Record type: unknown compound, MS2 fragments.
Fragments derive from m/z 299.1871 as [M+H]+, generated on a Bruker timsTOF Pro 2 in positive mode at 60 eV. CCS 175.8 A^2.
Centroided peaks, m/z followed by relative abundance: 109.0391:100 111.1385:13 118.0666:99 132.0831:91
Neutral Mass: 298.1794
Precursor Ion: C17H23N4O+
Fragments: 132.0831 C9H10N+, 118.0666 C8H8N+, 109.0391 C5H5N2O+
Formula: C17H22N4O
Rdbe: 9
Groups: amide, aniline nitrogen, benzene ring, piperazine, pyrazole
Smiles: Cc1cccc(N2CCN(C(=O)c3cn[nH]c3C)CC2)c1C
